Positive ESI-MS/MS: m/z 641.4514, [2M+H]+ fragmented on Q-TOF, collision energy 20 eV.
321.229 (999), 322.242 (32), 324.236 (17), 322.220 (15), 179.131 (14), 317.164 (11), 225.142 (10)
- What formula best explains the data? C17H28N4O2
- Predicted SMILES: Cn1cc(N2CCN(CCOC3CCCCCC3)CC2=O)cn1
